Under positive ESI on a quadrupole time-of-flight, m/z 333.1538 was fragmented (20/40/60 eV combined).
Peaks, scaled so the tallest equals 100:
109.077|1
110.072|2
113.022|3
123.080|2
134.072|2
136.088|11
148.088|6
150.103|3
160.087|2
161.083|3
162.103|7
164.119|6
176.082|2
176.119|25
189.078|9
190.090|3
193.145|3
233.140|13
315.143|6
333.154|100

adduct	[M+H]+
precursor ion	C14H20F3N4O2+
formula	C14H19F3N4O2
smiles	O=C(COCC(F)(F)F)N1CCCC(c2nnc3n2CCC3)C1
